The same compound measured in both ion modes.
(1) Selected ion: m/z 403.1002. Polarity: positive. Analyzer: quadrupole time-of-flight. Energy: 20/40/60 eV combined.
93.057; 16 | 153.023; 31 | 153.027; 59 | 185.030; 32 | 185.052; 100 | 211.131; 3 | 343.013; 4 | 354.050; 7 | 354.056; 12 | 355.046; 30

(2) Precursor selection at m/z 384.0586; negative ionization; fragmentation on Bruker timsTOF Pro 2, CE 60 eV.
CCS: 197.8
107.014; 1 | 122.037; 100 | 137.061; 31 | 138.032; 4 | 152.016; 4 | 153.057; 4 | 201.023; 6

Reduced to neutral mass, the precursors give 385.0664 from 403.1002 as [M+NH4]+; 385.0659 from 384.0586 as [M-H]-.
Q: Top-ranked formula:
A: C16H19NO6S2
Q: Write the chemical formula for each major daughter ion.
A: from the [M-H]- precursor, 201.023 C8H9O4S-, 152.016 C7H6NOS-, 137.061 C8H9O2-, 122.037 C7H6O2-
Q: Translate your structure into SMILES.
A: COC(=O)c1c(NS(=O)(=O)c2cc(OC)cc(OC)c2)sc(C)c1C
Q: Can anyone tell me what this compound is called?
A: methyl 2-(3,5-dimethoxybenzenesulfonamido)-4,5-dimethylthiophene-3-carboxylate
